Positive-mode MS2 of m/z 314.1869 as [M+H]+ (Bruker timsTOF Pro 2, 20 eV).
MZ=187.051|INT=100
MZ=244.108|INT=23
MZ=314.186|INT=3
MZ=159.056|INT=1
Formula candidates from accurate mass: C10H25ClFN7O (+1.0 ppm), C18H23N3O2 (+1.9 ppm), C10H27N5O4S (+4.0 ppm), C11H28FN5S2 (+8.3 ppm); 26 CHNOPSFCl formulas within 10 ppm
Which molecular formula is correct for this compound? C18H23N3O2
Major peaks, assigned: 244.108 C13H14N3O2+, 187.051 C10H7N2O2+
Give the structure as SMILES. Cc1noc(-c2ccc(C(=O)N(C3CC3)C(C)C(C)C)cc2)n1
